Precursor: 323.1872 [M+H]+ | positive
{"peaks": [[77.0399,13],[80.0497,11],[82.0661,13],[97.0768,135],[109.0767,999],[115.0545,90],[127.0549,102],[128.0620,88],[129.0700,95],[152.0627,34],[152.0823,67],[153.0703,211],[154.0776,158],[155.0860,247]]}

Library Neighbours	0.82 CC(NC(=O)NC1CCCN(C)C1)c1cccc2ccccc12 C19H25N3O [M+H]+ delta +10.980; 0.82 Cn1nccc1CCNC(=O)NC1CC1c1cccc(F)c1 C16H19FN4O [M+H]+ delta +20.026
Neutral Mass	322.1794
Formula	C19H22N4O
Precursor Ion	C19H23N4O+
Smiles	c1c(C(C)NC(=O)NCc2cnn(C)c2C)ccc2ccccc12
Instrument	Bruker timsTOF Pro 2
Collision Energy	60 eV
Ccs	168.4
